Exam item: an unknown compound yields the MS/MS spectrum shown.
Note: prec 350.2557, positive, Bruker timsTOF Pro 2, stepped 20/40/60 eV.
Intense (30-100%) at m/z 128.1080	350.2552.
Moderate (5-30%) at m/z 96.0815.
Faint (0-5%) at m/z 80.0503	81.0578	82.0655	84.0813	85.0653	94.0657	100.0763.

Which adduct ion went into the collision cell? [M+H]+
Formula: C18H31N5O2
Translate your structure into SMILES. COC1CC(CN(C)CC(=O)Nc2ccnn2C2CCCC2)N(C)C1
